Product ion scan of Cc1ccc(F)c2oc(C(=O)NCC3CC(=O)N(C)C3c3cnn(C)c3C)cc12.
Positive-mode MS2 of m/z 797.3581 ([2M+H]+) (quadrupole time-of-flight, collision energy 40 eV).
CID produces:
206.129 [100.0] [C11H16N3O+]; 110.061 [66.1]; 303.114 [53.2] [C16H16FN2O3+]; 194.129 [8.0] [C10H16N3O+]; 175.087 [3.5]; 177.105 [2.2]; 149.107 [2.1] [C9H13N2+]
Collision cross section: 282.1
